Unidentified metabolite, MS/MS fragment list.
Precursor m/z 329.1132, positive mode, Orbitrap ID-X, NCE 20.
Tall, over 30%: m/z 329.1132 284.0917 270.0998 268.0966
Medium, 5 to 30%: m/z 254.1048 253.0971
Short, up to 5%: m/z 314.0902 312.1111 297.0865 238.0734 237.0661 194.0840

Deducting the [M+H-H2O]+ adduct from the precursor gives 329.1132 + 17.0033 = 346.1165 Da.
44 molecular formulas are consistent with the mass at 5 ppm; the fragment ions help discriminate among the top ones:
C17H18N2O6 0.0 ppm, 100%
C15H20F2N2O3S +0.6 ppm, 85%
C9H20ClFN6O5 -0.8 ppm, 98%
C10H18N8O4S -2.0 ppm, 46%
C17H18N2O6 (0.0 ppm, RDBE 10) gives the best fit to the product ions.
Fragment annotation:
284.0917 C16H14NO4+, loss of CH3NO
270.0998 C15H14N2O3+, loss of C2H3O2
268.0966 C16H14NO3+, loss of CH3NO2
254.1048 C15H14N2O2+, loss of C2H3O3
253.0971 C15H13N2O2+, loss of C2H4O3
Output: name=nifedipine; formula=C17H18N2O6; smiles=COC(=O)C1=C(C)NC(C)=C(C(=O)OC)C1c1ccccc1[N+](=O)[O-]
Chemical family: Pyridines and derivatives / Hydropyridines
